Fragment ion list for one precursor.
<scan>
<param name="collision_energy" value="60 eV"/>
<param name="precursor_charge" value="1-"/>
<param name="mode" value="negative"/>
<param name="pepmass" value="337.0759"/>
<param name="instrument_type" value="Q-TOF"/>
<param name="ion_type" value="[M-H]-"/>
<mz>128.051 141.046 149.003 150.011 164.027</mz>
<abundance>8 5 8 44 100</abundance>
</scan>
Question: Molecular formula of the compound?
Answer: C16H16ClFN2O3
Question: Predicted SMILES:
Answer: Cn1c(C(=O)N2CCC(CF)(C(=O)O)C2)c(Cl)c2ccccc21
